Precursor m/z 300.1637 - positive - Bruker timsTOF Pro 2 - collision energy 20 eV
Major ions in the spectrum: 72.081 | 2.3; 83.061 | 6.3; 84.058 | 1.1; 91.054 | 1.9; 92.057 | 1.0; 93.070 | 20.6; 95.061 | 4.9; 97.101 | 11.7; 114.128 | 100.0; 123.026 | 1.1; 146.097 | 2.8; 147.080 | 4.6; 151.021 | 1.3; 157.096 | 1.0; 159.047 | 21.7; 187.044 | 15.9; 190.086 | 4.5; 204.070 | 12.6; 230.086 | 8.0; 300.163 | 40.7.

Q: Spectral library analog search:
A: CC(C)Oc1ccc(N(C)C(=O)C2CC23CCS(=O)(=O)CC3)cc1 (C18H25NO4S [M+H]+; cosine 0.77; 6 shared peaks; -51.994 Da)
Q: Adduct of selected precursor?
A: [M+H-H2O]+
Q: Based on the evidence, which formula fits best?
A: C15H27NO4S
Q: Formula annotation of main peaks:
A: 159.047 C7H11O2S+; 114.128 C7H16N+; 93.070 C7H9+
Q: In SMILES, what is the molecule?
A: CC(C)C(NC(=O)C1CC12CCS(=O)(=O)CC2)C(C)(C)O
